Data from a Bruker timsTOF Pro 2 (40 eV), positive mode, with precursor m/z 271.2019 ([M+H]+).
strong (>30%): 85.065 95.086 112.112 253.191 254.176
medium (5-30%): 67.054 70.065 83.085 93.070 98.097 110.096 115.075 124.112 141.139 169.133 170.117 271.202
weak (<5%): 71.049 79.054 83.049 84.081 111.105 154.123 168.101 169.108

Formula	C14H26N2O3
Smiles	CC1CCCNC1CNC(=O)COCC1CCCO1
